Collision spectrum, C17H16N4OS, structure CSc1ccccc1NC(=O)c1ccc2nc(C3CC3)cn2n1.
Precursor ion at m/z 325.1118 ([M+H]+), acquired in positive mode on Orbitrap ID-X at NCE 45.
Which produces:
Mass,norm. int.
325.1120,0.248
166.0322,0.707
160.0869,1.000
151.0086,0.613
150.0008,0.244
138.0371,0.350
132.0556,0.245
94.0650,0.301
